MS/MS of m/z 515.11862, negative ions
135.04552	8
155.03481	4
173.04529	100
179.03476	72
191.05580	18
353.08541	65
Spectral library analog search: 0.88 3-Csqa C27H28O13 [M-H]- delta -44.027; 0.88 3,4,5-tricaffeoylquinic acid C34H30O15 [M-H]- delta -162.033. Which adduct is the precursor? [M-H]-. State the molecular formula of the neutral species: C25H24O12. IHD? 14. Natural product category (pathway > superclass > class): Shikimates and Phenylpropanoids / Phenylpropanoids (C6-C3). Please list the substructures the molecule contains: carboxylic acid; ester; phenol; alcohol; benzene ring. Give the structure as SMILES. O=C(C=Cc1ccc(O)c(O)c1)OC1CC(O)(C(=O)O)CC(O)C1OC(=O)C=Cc1ccc(O)c(O)c1. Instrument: Orbitrap ID-X. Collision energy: 30% (normalized).
